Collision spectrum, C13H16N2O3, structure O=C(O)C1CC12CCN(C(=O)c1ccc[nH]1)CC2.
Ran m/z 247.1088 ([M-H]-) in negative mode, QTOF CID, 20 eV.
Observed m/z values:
247.109 999 C13H15N2O3-
203.119 518 C12H15N2O-
154.088 425 C8H12NO2-
109.041 74 C5H5N2O-
180.067 20 C9H10NO3-
CCS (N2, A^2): 154.6
